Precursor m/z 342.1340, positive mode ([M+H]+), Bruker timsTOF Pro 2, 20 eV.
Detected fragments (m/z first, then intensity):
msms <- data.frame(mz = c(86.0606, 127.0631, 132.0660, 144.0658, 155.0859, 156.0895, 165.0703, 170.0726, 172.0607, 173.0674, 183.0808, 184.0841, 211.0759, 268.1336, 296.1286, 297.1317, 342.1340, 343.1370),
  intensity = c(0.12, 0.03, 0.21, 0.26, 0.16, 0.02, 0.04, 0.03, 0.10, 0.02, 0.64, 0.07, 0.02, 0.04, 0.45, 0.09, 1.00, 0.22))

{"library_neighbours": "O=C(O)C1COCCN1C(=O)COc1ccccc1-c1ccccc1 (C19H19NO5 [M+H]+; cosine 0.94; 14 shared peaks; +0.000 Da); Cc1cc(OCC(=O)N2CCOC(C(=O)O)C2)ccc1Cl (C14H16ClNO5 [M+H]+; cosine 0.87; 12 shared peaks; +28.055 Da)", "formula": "C19H19NO5", "fragments": "296.1286 C18H18NO3+, 183.0808 C13H11O+, 155.0859 C12H11+, 144.0658 C6H10NO3+, 132.0660 C5H10NO3+", "smiles": "O=C(O)C1CN(C(=O)COc2ccccc2-c2ccccc2)CCO1"}
